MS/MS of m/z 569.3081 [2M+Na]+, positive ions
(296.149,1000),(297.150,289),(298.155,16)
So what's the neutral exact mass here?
273.1590
Elemental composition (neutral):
C14H19N5O
Instrument:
Bruker timsTOF Pro 2
Which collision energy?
60 eV
Collision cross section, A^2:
239.6
